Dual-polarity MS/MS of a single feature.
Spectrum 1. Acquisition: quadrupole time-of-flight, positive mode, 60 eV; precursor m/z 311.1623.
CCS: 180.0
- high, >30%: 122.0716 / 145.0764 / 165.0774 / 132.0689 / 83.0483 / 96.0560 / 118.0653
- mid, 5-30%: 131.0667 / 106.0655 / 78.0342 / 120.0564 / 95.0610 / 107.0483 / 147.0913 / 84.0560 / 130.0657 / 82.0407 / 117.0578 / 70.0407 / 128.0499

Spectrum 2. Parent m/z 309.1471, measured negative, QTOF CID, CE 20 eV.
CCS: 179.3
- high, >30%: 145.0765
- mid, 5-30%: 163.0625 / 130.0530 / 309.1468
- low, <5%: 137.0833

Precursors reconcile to 310.1550 from 311.1623 as [M+H]+, 310.1544 from 309.1471 as [M-H]-.
Candidate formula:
C16H18N6O
Determine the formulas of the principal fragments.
from the [M-H]- precursor, 163.0625 C7H7N4O-; 145.0765 C9H9N2-; 137.0833 C6H9N4-; 130.0530 C8H6N2-
Compound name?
3-(1-methyl-1H-indol-6-yl)-1-{5H,6H,7H,8H-[1,2,4]triazolo[1,5-a]pyridin-6-yl}urea
Predicted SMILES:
Cn1ccc2ccc(NC(=O)NC3CCc4ncnn4C3)cc21
